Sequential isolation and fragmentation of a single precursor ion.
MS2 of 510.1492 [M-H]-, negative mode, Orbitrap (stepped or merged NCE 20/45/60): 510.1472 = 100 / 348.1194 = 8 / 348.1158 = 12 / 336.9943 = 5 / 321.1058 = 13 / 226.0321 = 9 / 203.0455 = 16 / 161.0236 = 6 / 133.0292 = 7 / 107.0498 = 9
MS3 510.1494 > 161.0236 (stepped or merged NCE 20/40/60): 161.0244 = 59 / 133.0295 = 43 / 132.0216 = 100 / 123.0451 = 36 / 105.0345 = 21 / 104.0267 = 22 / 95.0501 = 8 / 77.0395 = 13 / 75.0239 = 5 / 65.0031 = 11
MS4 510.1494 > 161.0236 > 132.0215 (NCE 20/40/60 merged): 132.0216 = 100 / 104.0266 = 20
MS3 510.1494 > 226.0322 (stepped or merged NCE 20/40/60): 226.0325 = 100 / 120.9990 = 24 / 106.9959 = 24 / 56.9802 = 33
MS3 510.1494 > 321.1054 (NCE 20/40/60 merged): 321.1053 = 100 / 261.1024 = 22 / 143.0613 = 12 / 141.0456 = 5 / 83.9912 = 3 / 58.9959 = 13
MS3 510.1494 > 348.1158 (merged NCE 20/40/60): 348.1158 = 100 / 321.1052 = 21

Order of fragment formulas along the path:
C29H24N3O4S- -(C20H19N3OS)-> C9H5O3- -(CHO)-> C8H4O2-
C29H24N3O4S- -(C16H16N2O3)-> C13H8NOS-
C29H24N3O4S- -(C10H7NO3)-> C19H17N2OS-
Which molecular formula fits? C29H25N3O4S
Proposed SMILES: c1ccc(C)c(C(=O)N2CCc3cc(-c4nc(NC(=O)Cc5ccc6c(c5)OCO6)sc4C)ccc32)c1
